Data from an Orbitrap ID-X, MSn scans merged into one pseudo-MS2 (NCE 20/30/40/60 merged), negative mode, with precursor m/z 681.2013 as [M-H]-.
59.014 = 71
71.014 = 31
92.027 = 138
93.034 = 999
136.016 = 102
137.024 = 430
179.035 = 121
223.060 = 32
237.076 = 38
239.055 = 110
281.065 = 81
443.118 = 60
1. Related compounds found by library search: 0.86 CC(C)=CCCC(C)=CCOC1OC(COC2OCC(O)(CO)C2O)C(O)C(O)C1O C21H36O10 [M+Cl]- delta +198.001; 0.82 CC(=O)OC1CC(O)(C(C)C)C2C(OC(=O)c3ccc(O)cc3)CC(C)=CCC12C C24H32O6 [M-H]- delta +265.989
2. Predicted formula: C31H38O17
3. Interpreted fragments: 281.065 C13H13O7-; 239.055 C11H11O6-; 179.035 C9H7O4-; 137.024 C7H5O3-; 136.016 C7H4O3-; 93.034 C6H5O-; 92.027 C6H4O-; 59.014 C2H3O2-
4. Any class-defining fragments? 179.035 = caffeate; 59.014 = acetate or sugar cross-ring ion
5. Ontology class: Hydroxycinnamic acids and derivatives
6. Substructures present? ester, phenol, alcohol, methoxy, glycoside, benzene ring
7. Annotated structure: c1cc(O)ccc1C(=O)OCC1OC(OC2(CO)OC(CO)C(O)C2OC(=O)C=Cc2cc(OC)c(OC)c(OC)c2)C(O)C(O)C1O
8. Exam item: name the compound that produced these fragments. Tenuifoliside A
